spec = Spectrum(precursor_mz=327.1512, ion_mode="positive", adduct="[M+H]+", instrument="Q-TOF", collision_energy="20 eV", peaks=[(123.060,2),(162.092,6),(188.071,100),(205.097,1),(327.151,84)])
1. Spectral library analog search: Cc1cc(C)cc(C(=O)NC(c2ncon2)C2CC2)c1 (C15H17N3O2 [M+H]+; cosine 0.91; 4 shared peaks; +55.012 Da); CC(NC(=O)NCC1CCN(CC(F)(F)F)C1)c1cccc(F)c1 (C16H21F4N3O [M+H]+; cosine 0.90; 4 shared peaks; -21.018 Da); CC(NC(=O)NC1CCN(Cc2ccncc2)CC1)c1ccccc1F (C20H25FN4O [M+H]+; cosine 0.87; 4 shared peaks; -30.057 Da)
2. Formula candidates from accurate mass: C14H22F4N2S (-0.2 ppm), C19H19FN2O2 (+2.7 ppm), C18H27ClOS (-9.8 ppm); 45 CHNOPSFCl formulas within 10 ppm
3. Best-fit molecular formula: C19H19FN2O2
4. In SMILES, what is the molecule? O=C(NCCc1cccc(F)c1)c1ccc(N2CCCC2=O)cc1
